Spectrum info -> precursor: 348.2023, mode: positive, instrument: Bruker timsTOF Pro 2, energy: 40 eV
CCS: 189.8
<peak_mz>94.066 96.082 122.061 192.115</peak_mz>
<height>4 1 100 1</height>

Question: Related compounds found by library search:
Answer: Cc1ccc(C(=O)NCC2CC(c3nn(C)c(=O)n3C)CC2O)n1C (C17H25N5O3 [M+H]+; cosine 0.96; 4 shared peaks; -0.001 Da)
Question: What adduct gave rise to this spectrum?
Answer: [M+H]+
Question: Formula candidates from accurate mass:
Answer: C13H29F3N3O2P (+0.2 ppm), C17H25N5O3 (-2.1 ppm), C15H24F3N5O (+5.0 ppm), C13H29N7S2 (+7.0 ppm); 25 CHNOPSFCl formulas within 10 ppm
Question: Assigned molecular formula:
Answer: C17H25N5O3
Question: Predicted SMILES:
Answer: Cc1ccn(C)c1C(=O)NCC1CC(c2nn(C)c(=O)n2C)CC1O
